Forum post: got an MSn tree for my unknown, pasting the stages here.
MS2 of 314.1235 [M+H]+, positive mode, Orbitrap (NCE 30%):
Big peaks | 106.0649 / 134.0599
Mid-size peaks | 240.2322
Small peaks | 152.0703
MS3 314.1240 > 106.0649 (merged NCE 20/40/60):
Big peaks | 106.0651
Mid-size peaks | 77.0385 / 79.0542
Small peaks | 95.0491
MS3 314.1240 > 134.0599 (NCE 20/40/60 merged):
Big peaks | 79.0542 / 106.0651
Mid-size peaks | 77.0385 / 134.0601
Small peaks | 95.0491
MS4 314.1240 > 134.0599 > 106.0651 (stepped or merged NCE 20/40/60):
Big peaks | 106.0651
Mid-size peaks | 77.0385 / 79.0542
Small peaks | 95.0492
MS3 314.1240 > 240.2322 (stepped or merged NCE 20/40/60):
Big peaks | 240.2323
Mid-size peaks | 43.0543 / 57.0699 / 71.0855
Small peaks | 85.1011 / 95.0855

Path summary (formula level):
C14H20NO7+ -(C7H12O7)-> C7H8N+
C14H20NO7+ -(C6H12O6)-> C8H8NO+ -(CO)-> C7H8N+
Q: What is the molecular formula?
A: C14H19NO7
Q: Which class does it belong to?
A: Fatty Acyls / Fatty acyl glycosides
Q: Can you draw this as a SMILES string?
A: NC(=O)C(OC1OC(CO)C(O)C(O)C1O)c1ccccc1
